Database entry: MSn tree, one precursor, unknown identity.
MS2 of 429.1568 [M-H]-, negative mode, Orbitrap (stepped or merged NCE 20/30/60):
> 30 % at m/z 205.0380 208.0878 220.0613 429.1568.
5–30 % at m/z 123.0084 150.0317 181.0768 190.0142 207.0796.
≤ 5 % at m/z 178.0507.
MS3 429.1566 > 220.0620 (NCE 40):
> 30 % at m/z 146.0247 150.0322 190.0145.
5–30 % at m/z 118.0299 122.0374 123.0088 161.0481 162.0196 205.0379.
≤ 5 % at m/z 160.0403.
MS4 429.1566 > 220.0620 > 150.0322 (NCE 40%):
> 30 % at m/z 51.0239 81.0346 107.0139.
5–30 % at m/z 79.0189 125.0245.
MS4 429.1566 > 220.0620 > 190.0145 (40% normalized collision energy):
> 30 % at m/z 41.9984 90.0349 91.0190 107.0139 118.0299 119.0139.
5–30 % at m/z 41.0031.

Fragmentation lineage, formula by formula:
C24H21N4O4- -(C13H11N3)-> C11H10NO4- -(C3H4NO)-> C8H6O3-
C24H21N4O4- -(C13H11N3)-> C11H10NO4- -(C2H6)-> C9H4NO4-
What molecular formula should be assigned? C24H22N4O4
Predicted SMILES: c1c(C(=O)NCC(=O)Nc2ccc(-n3cnc4ccccc43)cc2)ccc(OC)c1OC
